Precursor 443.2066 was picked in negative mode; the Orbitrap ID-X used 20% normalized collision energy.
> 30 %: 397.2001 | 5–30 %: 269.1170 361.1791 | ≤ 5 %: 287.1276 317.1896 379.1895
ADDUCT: [M+HCOO]-
NEUTRAL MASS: 398.2093
PRECURSOR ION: C25H31O7-
FRAGMENTS: 397.2001 C24H29O5-; 379.1895 C24H27O4-; 361.1791 C24H25O3-; 287.1276 C17H19O4-; 269.1170 C17H17O3-
NEUTRAL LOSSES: CH2O2 (formic acid from the adduct) to 397.2001
FORMULA: C24H30O5
RDBE: 10
CLASS: Fatty Acyls / Fatty alcohols
GROUPS: carboxylic acid, alcohol, benzene ring, alkyne
SMILES: CC#CCC(C)C(O)C=CC1C(O)CC2Oc3c(CCCC(=O)O)cccc3C21
NAME: beraprost
